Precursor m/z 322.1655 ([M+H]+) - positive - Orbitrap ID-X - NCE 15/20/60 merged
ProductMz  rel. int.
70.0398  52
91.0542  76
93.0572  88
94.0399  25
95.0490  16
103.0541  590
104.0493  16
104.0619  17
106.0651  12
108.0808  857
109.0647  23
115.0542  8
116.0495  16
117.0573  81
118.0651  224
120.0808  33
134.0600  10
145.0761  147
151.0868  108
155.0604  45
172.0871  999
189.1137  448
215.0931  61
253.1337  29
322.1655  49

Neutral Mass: 321.1590
Candidate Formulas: C10H23N7O3S (-0.3 ppm), C14H24FNO6 (-1.7 ppm), C10H20F5N5O (-1.8 ppm), C18H19N5O (-2.3 ppm); 12 CHNOPSFCl formulas within 5 ppm
Formula: C18H19N5O
Diagnostic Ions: 91.0542 = benzyl/tropylium
Rdbe: 12
Groups: urea, benzene ring
Smiles: Cc1cccc(NC(=O)NC(Cn2nccn2)c2ccccc2)c1
